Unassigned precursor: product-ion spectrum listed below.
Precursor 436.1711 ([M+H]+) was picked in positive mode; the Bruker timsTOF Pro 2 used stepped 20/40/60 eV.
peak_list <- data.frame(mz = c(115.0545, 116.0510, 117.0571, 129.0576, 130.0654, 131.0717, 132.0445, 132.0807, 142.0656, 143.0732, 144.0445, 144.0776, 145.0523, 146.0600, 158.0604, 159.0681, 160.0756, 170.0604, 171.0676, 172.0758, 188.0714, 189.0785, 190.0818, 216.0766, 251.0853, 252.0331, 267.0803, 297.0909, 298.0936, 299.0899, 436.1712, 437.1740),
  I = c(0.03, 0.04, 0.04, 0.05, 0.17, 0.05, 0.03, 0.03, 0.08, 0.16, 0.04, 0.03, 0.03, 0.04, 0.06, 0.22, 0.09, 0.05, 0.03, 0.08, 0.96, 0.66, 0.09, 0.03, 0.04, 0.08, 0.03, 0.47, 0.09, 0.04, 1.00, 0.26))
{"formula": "C21H26FN3O4S", "name": "5-(dimethylsulfamoyl)-N-[2-(4-fluorophenyl)ethyl]-2-(morpholin-4-yl)benzamide", "smiles": "CN(C)S(=O)(=O)c1ccc(N2CCOCC2)c(C(=O)NCCc2ccc(F)cc2)c1"}
